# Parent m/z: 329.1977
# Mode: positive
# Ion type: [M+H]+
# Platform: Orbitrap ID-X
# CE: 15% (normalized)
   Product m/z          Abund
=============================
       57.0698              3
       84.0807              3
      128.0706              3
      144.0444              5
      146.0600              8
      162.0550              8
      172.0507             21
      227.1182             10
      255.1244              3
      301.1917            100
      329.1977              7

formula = C18H24N4O2
smiles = CC(C)COC1CCN(C(=O)c2ccccc2-n2ccnn2)CC1
